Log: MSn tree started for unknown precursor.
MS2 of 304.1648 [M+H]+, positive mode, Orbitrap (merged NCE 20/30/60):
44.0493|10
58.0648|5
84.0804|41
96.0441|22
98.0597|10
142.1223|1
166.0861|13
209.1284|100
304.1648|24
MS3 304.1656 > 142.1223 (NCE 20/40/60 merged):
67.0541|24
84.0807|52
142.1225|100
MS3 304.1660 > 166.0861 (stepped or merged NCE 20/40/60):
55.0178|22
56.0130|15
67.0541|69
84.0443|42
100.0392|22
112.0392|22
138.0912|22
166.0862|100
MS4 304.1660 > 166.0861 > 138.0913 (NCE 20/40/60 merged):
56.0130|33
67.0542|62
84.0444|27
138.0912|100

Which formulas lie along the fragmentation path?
C16H22N3O3+ -(C8H6N2O2)-> C8H16NO+
C16H22N3O3+ -(C7H10N2O)-> C9H12NO2+ -(CO)-> C8H12NO+
Which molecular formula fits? C16H21N3O3. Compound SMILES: CN1CC(C(=O)N2CCC(Oc3ccccn3)CC2)CC1=O.
